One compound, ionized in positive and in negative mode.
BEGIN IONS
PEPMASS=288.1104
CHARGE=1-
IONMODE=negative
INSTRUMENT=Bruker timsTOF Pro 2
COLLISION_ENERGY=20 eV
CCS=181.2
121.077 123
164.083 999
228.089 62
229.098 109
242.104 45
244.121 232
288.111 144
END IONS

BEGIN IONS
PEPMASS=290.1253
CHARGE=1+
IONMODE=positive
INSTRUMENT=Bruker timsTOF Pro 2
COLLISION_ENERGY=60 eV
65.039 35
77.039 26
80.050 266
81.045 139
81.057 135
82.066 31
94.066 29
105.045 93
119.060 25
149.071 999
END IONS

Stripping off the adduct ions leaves 289.1177 from 288.1104 as [M-H]-; 289.1180 from 290.1253 as [M+H]+.
Q: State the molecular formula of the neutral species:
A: C13H15N5O3
Q: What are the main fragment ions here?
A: from the [M-H]- precursor, 244.121 C12H14N5O-, 242.104 C12H12N5O-, 228.089 C11H10N5O-, 164.083 C8H10N3O-, 121.077 C7H9N2-
Q: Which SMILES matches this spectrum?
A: Cn1nc(C(=O)Nc2ccn(CC(=O)O)n2)cc1C1CC1
